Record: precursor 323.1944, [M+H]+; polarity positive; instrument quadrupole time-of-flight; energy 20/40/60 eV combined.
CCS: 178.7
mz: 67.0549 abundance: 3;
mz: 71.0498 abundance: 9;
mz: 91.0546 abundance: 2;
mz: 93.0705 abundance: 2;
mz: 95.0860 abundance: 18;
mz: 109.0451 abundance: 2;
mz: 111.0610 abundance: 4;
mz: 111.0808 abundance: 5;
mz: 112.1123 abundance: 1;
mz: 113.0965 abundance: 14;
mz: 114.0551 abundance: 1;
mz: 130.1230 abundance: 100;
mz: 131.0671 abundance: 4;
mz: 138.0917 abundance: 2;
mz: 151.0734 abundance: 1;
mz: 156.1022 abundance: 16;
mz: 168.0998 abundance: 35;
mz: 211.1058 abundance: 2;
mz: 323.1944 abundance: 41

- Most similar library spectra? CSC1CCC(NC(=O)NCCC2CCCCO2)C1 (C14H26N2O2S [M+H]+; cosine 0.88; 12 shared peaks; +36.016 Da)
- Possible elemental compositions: C16H29F2O2P (-0.6 ppm), C15H25F3N2O2 (+1.0 ppm), C21H23FN2 (+8.1 ppm), C17H32ClFS (-8.1 ppm); 22 CHNOPSFCl formulas within 10 ppm
- What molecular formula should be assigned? C15H25F3N2O2
- Fragment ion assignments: 168.0998 C7H13F3N+; 156.1022 C8H14NO2+; 131.0671 C7H9F2+; 130.1230 C7H16NO+; 113.0965 C7H13O+; 111.0808 C7H11O+; 95.0860 C7H11+; 71.0498 C4H7O+
- Enter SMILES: O=C(NCCC1CCCCO1)NC1CCC(C(F)(F)F)CC1
